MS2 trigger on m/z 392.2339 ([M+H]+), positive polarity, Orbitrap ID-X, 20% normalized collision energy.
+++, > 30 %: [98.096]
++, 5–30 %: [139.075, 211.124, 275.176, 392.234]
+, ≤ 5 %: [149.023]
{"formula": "C24H29N3O2", "smiles": "C1CCCC(C(=O)NCC(c2ccc(OC)cc2)c2c[nH]c3ccccc23)N1C"}
